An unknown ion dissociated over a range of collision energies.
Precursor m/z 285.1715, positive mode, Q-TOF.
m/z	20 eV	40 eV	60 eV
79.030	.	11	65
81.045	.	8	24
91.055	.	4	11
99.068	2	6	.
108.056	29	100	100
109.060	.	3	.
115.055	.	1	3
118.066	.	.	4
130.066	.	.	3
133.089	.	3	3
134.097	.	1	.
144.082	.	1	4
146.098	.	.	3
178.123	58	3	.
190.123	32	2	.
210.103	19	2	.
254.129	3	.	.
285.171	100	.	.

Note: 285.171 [C16H21N4O+] is the top peak at low CE, replaced by 108.056 [C5H6N3+] once the energy is high.
1. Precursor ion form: [M+H]+
2. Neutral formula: C16H20N4O
3. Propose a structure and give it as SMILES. CN1CCOC(CNc2cnccn2)C1c1ccccc1
4. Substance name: N-{[(2S,3S)-4-methyl-3-phenylmorpholin-2-yl]methyl}pyrazin-2-amine
